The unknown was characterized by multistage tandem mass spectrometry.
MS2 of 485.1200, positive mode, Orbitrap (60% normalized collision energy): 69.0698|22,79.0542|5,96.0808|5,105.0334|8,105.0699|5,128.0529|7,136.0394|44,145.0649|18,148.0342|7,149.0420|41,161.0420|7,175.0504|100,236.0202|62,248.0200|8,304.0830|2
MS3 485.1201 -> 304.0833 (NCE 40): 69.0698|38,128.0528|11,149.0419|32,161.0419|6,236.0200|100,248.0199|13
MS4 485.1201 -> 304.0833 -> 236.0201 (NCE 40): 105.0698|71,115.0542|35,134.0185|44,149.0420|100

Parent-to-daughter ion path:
C24H25N2O5S2+ -(C8H7NO4)-> C16H18NOS2+ -(C5H8)-> C11H10NOS2+
{"adduct": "[M+H]+", "formula": "C24H24N2O5S2", "smiles": "Cc1ccc(C=C2SC(=S)N(CCCCCC(=O)Nc3ccc(C(=O)O)c(O)c3)C2=O)cc1"}
